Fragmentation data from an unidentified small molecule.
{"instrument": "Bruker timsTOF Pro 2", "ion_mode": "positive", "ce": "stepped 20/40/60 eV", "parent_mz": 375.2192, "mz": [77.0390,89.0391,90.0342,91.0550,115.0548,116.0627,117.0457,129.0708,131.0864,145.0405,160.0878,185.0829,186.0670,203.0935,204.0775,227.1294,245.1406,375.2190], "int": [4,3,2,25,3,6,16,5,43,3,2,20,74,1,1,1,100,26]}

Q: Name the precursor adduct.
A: [M+H-H2O]+
Q: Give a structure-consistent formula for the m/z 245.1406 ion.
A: C13H17N4O+
Q: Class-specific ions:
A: 77.0390 = phenyl
Q: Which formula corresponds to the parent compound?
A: C23H28N4O2
Q: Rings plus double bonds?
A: 12
Q: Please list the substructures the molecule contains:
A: amide; aniline nitrogen; benzene ring; pyridine; piperidine; pyrrolidine
Q: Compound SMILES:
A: CC1CCN(c2cc(C(=O)NC3CCN(C(=O)c4ccccc4)CC3)ccn2)C1
Q: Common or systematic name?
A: N-(1-benzoylpiperidin-4-yl)-2-(3-methylpyrrolidin-1-yl)pyridine-4-carboxamide
